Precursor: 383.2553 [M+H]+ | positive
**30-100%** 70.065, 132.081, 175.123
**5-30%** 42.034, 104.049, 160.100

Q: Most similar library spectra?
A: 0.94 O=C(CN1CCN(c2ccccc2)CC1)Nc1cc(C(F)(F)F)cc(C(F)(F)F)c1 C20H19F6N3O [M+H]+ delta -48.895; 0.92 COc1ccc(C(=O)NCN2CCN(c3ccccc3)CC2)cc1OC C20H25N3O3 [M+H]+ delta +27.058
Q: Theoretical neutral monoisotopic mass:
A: 382.2481
Q: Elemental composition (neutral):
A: C21H30N6O
Q: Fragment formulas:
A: 175.123 C11H15N2+; 160.100 C10H12N2+; 132.081 C9H10N+; 104.049 C7H6N+; 70.065 C4H8N+; 42.034 C2H4N+
Q: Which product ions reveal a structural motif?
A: 70.065 = pyrrolinium (proline/pyrrolidine immonium)
Q: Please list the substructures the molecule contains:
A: amide; primary amine; tertiary amine; aniline nitrogen; benzene ring; piperazine; pyrrolidine
Q: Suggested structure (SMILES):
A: Cn1nccc1C1CN(C(=O)CCN2CCN(c3ccccc3)CC2)CC1N
Q: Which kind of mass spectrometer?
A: Orbitrap ID-X
Q: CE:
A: NCE 60
